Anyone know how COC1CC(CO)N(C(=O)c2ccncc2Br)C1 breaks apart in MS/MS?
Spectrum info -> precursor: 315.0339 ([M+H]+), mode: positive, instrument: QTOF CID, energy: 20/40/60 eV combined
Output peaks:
315.035 : 100%, 189.103 : 6%, 157.960 : 68%, 157.076 : 6%, 156.953 : 13%, 130.087 : 8%, 80.049 : 8%, 79.042 : 18%, 78.034 : 13%, 68.050 : 6%
CCS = 161.5
